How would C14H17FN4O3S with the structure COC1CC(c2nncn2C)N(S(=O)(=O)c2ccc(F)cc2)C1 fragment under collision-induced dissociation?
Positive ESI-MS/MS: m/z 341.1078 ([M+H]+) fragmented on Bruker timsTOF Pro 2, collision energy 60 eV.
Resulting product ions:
-----
(74.016,5)
(75.023,10)
(84.056,5)
(95.030,100)
(113.041,2)
(123.036,6)
(158.992,5)
-----
CCS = 170.5
